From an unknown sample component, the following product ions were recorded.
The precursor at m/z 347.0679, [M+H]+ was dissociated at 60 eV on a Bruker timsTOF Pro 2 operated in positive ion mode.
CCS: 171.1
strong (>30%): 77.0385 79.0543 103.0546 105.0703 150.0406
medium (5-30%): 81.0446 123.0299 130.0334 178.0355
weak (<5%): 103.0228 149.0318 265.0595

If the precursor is [M+H]+, then M = 347.0679 - 1.0073 = 346.0606 Da.
Of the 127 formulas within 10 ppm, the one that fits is C14H13F3N2O3S (+2.1 ppm, RDBE 8).
Going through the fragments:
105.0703 C8H9+, loss of C6H5F3N2O3S
103.0546 C8H7+, loss of C6H7F3N2O3S
81.0446 C4H5N2+, loss of C10H9F3O3S
77.0385 C6H5+, loss of C8H9F3N2O3S; phenyl
Substructure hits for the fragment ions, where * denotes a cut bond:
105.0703 *c1cc(C)ccc1C
103.0546 *c1cc(C)ccc1C
Result: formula C14H13F3N2O3S, SMILES Cc1ccc(C)c(S(=O)(=O)Nc2cc(C(F)(F)F)c[nH]c2=O)c1
